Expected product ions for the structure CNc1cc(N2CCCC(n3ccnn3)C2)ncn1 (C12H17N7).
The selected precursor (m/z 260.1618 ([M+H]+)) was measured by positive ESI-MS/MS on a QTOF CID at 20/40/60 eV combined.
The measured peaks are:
high (30-100%) | 191.130
mid (5-30%) | 81.046	109.064	137.083	163.099	177.114	260.162
low (0-5%) | 107.061	108.057	136.088	149.084	150.090	150.104	151.099	164.107
